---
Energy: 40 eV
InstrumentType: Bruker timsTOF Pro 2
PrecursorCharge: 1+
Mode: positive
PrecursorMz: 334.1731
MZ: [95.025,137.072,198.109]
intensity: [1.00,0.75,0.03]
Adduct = [M+H]+
Candidate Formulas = C18H21F2N3O (+1.7 ppm), C16H26F2NO2P (-3.3 ppm), C21H20FN3 (+5.1 ppm), C13H24FN5O2S (+7.1 ppm), C11H26F2N3O4P (+8.8 ppm); 33 CHNOPSFCl formulas within 10 ppm
Formula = C18H21F2N3O
Precursor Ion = C18H22F2N3O+
Groups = amide; benzene ring; piperidine; pyrazole; aryl fluoride
Smiles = CC(C)n1ccc(C(=O)N2CCC(c3ccc(F)c(F)c3)CC2)n1
Name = 4-(3,4-difluorophenyl)-1-[1-(propan-2-yl)-1H-pyrazole-3-carbonyl]piperidine
